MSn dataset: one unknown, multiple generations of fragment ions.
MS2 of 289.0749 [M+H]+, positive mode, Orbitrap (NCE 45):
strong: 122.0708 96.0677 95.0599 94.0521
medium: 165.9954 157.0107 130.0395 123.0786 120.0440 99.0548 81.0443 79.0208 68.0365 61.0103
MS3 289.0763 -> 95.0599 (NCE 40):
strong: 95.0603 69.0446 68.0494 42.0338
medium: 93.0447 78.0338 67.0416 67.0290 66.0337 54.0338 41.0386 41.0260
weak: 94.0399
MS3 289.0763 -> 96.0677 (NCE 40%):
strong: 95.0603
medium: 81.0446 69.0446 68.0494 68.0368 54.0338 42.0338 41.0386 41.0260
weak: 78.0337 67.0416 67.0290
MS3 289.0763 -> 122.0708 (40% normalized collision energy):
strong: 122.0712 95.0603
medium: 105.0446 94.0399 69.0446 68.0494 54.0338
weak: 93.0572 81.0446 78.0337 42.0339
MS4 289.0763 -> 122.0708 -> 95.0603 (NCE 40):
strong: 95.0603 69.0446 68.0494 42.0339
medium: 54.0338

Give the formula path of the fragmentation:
C13H13N4O2S+ -(C8H6N2O2S)-> C5H7N2+
C13H13N4O2S+ -(C8H5N2O2S)-> C5H8N2+
C13H13N4O2S+ -(C7H5NO2S)-> C6H8N3+ -(CHN)-> C5H7N2+
Formula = C13H12N4O2S
Smiles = N#Cc1ccc(S(=O)(=O)N2CCn3nccc3C2)cc1
